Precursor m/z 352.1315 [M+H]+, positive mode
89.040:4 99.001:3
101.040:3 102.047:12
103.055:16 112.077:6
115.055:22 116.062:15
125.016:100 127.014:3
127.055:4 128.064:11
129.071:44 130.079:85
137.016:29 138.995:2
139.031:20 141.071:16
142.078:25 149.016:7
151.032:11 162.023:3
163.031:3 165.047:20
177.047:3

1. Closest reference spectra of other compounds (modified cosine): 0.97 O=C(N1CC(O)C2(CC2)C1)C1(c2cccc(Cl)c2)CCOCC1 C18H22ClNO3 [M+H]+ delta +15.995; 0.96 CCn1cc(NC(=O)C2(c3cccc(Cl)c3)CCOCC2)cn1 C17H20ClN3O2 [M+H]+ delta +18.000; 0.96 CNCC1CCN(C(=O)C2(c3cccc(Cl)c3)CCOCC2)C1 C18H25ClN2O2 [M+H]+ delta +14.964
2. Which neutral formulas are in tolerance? C13H19F2N3O6 (+0.1 ppm), C18H22ClNO4 (+1.4 ppm), C10H20F3N3O7 (-3.2 ppm), C8H23ClFN7O3S (-3.8 ppm), C8H21Cl2F2N9 (-6.5 ppm); 72 CHNOPSFCl formulas within 10 ppm
3. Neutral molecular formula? C18H22ClNO4
4. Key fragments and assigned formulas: 130.079 C10H10+; 129.071 C10H9+; 125.016 C7H6Cl+
5. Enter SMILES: O=C(O)C1CCN(C(=O)C2(c3cccc(Cl)c3)CCOCC2)CC1
6. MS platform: Bruker timsTOF Pro 2
7. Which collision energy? 60 eV
8. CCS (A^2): 176.8
